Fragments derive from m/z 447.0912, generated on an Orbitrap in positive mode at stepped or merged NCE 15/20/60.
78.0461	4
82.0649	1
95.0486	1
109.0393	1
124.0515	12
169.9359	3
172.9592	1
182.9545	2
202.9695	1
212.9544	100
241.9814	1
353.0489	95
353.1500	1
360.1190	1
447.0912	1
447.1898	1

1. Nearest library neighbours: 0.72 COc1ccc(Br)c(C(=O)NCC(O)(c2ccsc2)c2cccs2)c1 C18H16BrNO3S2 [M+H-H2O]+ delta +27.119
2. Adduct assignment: [M+H]+
3. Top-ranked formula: C21H23BrN2O4
4. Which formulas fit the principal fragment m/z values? 353.0489 C15H18BrN2O3+, 212.9544 C8H6BrO2+, 124.0515 C7H8O2+
5. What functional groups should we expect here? amide; methoxy; carbamate; benzene ring; piperidine; aryl bromide
6. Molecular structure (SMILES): COc1ccc(Br)c(C(=O)NCC2CCN(C(=O)Oc3ccccc3)CC2)c1
